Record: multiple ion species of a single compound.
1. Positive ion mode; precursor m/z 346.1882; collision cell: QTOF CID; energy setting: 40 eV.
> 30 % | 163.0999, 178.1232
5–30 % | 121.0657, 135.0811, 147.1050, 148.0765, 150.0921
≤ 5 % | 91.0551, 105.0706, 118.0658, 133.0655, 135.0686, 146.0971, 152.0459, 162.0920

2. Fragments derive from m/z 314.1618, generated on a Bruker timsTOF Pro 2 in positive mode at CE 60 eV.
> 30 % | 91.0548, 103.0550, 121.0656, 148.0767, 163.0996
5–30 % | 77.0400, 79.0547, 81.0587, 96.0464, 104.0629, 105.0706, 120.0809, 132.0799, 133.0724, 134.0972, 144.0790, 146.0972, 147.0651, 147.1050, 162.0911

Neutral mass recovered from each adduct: 345.1809 from 346.1882 as [M+H]+, 345.1807 from 314.1618 as [M+H-CH3OH]+.
Elemental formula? C17H23N5O3. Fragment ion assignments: from the [M+H-CH3OH]+ precursor, 148.0767 C9H10NO+; 146.0972 C10H12N+; 121.0656 C8H9O+; 103.0550 C8H7+; 91.0548 C7H7+. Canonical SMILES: c1cc(OC)ccc1C(CN(C)C)NC(=O)Nc1cncnc1OC.
